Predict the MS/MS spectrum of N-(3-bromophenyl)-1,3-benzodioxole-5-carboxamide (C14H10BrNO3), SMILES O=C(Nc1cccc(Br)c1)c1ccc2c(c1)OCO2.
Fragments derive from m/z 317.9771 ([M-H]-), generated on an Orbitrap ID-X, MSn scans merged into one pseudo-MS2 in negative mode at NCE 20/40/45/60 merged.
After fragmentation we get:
41.0031 (2)
65.0030 (3)
65.0396 (5)
78.9184 (64)
91.0184 (9)
92.0267 (3)
93.0345 (64)
121.0293 (15)
195.9396 (3)
287.9660 (3)
289.9819 (20)
317.9769 (100)
